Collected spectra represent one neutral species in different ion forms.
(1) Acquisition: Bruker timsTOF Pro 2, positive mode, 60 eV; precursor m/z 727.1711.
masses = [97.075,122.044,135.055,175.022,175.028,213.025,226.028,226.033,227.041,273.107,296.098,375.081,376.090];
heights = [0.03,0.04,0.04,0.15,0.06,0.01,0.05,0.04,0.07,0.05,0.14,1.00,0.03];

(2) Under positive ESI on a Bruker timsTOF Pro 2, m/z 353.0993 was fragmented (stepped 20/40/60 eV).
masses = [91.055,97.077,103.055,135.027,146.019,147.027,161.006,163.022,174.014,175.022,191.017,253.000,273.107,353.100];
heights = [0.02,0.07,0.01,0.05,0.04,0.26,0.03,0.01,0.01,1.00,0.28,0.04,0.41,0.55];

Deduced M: 352.0909 from 727.1711 as [2M+Na]+; 352.0920 from 353.0993 as [M+H]+.
{"formula": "C16H20N2O3S2", "fragments": "from the [2M+Na]+ precursor, 375.081 C16H20N2NaO3S2+", "smiles": "c12ccccc1sc(C(=O)N1CCNC(C)C1)c2CS(C)(=O)=O"}
